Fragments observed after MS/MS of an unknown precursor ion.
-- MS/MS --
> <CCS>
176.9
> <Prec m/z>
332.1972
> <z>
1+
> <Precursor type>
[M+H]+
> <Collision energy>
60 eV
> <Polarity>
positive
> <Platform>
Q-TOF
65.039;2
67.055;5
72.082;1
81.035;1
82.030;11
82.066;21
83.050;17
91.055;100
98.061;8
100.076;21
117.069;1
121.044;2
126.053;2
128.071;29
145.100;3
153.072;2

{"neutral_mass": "331.1896", "precursor_ion": "C18H26N3O3+", "fragments": "128.071 C6H10NO2+, 100.076 C5H10NO+, 91.055 C7H7+, 83.050 C5H7O+, 82.066 C5H8N+", "diagnostic_ions": "91.055 = benzyl/tropylium", "formula": "C18H25N3O3", "rdbe": "8", "groups": "amide, urea, benzene ring", "smiles": "NC(=O)C1CCC(CNC(=O)NC2CCCC2c2ccccc2)O1", "name": "5-[({[(1R,2S)-2-phenylcyclopentyl]carbamoyl}amino)methyl]oxolane-2-carboxamide"}
